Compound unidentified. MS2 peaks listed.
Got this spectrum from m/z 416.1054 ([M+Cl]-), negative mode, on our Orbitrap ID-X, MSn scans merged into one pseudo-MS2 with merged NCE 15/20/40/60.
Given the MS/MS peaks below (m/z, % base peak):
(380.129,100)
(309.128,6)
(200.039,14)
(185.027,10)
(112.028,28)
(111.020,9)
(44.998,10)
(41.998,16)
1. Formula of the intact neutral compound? C17H23N3O5S
2. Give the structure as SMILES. COCc1ccccc1S(=O)(=O)N1CCC(C2(C)NC(=O)NC2=O)CC1
